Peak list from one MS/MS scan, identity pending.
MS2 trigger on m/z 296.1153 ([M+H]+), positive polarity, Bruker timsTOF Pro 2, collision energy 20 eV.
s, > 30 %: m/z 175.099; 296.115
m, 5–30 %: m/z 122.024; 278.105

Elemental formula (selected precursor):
C15H14N5O2+
Interpreted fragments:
278.105 C15H12N5O+; 175.099 C9H11N4+; 122.024 C6H4NO2+
Predicted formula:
C15H13N5O2
Q: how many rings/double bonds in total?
12
What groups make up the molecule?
amide, benzene ring, pyridine
Any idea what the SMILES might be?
Cc1nc(-c2cccc(NC(=O)c3cccnc3O)c2)n[nH]1
Putative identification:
2-hydroxy-N-[3-(5-methyl-1H-1,2,4-triazol-3-yl)phenyl]pyridine-3-carboxamide
